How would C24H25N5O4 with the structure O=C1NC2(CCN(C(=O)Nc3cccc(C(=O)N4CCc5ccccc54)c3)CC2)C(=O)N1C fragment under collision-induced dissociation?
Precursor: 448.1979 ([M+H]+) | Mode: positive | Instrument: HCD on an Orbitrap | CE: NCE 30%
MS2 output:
146.0234 : 100
153.0656 : 14
182.0563 : 6
184.1080 : 71
210.0871 : 31
228.0979 : 64
265.0970 : 20
347.1346 : 62
